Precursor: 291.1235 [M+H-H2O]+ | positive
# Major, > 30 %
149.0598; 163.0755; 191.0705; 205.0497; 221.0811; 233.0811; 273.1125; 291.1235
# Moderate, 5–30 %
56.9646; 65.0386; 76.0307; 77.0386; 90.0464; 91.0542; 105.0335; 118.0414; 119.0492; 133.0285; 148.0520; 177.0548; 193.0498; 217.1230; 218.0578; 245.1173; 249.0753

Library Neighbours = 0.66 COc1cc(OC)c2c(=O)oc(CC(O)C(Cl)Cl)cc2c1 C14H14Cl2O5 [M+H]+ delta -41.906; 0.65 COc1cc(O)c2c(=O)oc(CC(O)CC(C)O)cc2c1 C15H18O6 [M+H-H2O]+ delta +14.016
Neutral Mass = 308.1260
Formula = C16H20O6
Fragments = 273.1125 C16H17O4+; 191.0705 C11H11O3+; 149.0598 C9H9O2+
Diagnostic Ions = 77.0386 = phenyl
Smiles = COc1cc(OC)c2c(=O)oc(CC(O)CC(C)O)cc2c1
Instrument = Orbitrap ID-X, MSn scans merged into one pseudo-MS2
Collision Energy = merged NCE 20/30/40/60
